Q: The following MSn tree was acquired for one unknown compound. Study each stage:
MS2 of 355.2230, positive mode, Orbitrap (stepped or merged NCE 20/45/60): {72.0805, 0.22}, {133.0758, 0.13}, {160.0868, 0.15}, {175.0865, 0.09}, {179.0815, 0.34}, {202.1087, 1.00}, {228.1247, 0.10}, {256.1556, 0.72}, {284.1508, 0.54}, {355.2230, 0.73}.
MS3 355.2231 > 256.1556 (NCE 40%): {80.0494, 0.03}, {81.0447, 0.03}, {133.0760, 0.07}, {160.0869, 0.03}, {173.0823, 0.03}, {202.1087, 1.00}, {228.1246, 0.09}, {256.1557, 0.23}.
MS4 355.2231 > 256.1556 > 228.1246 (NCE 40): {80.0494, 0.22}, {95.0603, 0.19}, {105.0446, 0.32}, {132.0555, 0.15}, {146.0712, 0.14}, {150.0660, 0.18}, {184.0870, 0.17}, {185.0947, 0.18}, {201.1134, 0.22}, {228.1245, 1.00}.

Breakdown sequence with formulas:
C19H27N6O+ -(C5H9NO)-> C14H18N5+ -(C2H4)-> C12H14N5+
{"adduct": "[M+H]+", "formula": "C19H26N6O", "smiles": "N1(C(=O)C2CCN(c3cncc(-n4nc(C)cc4C)n3)CC2)CCCC1"}
